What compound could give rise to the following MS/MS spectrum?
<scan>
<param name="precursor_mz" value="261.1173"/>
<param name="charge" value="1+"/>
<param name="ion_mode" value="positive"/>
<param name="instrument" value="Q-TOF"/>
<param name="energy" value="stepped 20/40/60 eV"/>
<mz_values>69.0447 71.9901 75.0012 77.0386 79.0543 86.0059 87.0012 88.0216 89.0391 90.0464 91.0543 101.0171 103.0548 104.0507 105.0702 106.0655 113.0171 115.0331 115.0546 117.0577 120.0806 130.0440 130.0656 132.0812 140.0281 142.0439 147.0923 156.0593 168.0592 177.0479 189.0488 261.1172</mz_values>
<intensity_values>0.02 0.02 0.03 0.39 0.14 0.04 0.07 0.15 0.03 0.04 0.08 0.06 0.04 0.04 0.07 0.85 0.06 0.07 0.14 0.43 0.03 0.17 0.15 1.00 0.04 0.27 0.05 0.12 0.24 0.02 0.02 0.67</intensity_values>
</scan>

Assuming [M+H]+, subtracting the adduct gives 261.1173 - 1.0073 = 260.1100 Da for the neutral.
Considering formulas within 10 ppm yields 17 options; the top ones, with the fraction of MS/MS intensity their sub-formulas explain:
C13H16N4S +1.8 ppm, 99%
C10H17FN4OS -2.6 ppm, 93%
C11H18FN2O2P +4.0 ppm, 84%
C10H14F2N4O2 +5.9 ppm, 74%
C15H17ClN2 +7.7 ppm, 72%
Fragments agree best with C13H16N4S, which has 8 rings plus double bonds and a +1.8 ppm error.
Assign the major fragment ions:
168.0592 C7H10N3S+, loss of C6H7N
142.0439 C5H8N3S+, loss of C8H9N
132.0812 C9H10N+, loss of C4H7N3S
130.0440 C4H8N3S+, loss of C9H9N
117.0577 C8H7N+, loss of C5H10N3S
106.0655 C7H8N+, loss of C6H9N3S
77.0386 C6H5+, loss of C7H12N4S; phenyl
Annotated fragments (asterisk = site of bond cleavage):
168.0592 *C1CN(c2nc(CC)ns2)C1
132.0812 *CC(C*)Nc1ccccc1
130.0440 *N(*)c1nc(CC)ns1
106.0655 *C(*)Nc1ccccc1
ID: CCc1nsc(N2CC(Nc3ccccc3)C2)n1  FORMULA: C13H16N4S
Be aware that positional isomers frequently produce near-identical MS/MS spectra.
